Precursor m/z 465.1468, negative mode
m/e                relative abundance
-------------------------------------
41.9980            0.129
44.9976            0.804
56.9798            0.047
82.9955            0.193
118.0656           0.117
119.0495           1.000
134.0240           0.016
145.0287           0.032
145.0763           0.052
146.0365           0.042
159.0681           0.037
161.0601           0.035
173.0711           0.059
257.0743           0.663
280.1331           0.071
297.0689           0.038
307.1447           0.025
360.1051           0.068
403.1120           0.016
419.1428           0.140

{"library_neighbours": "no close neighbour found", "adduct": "[M+HCOO]-", "formula": "C24H24N2O3S", "fragments": "257.0743 C14H13N2OS-, 119.0495 C8H7O-, 82.9955 C4H3S-", "groups": "amide, methoxy, benzene ring, thiophene", "smiles": "COc1ccc(CCC(=O)Nc2ccc3c(c2)CN(C(=O)c2cccs2)CC3)cc1", "instrument": "Orbitrap ID-X", "collision_energy": "60% (normalized)"}
